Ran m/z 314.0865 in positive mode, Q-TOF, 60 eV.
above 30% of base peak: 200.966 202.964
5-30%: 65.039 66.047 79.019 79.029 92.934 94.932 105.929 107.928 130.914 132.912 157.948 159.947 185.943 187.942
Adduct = [M+H-H2O]+
Formula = C13H22BrN3O2
Fragments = 200.966 C6H6BrN2O+; 185.943 C5H3BrN2O+; 157.948 C4H3BrN2+
Smiles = CCc1n[nH]c(C(=O)NC(C(C)C)C(C)(C)O)c1Br
